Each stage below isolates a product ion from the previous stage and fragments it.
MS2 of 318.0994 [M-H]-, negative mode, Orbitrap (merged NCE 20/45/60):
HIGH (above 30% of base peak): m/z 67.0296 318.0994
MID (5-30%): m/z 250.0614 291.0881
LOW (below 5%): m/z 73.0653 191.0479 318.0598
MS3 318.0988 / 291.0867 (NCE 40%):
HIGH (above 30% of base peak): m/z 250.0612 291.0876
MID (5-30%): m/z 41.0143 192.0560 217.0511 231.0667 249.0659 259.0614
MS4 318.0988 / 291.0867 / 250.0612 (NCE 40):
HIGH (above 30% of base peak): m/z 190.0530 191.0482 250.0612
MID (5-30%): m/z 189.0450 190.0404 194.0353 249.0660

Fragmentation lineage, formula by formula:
C17H12N5O2-, minus CHN gives C16H11N4O2-, minus C2H3N gives C14H8N3O2-
1. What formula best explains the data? C17H13N5O2
2. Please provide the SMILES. COC(=O)c1cc2c([nH]c3ccccc32)c(-c2ccnc(N)n2)n1
